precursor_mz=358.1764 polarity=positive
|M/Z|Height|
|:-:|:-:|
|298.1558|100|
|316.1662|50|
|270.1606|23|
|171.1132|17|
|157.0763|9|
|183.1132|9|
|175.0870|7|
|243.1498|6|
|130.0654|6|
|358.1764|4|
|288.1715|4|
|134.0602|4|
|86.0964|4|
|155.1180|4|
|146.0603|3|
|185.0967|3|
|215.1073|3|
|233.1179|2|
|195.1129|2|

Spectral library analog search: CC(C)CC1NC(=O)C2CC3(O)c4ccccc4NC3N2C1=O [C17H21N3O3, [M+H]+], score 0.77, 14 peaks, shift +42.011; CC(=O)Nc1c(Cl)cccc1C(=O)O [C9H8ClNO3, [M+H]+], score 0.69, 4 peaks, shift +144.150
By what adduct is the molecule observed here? [M+H]+
From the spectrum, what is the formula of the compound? C19H23N3O4
Fragmentation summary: 316.1662 C17H22N3O3+, 298.1558 C17H20N3O2+, 270.1606 C16H20N3O+, 243.1498 C15H19N2O+, 183.1132 C9H15N2O2+, 175.0870 C10H11N2O+, 171.1132 C8H15N2O2+, 157.0763 C10H9N2+
Substructures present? amide; lactam; alcohol; benzene ring; piperazine; pyrrolidine
Enter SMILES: CC(=O)N1c2ccccc2C2(O)CC3C(=O)NC(CC(C)C)C(=O)N3C12
What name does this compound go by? Protubonine A
MS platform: Orbitrap ID-X
Collision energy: 30% (normalized)
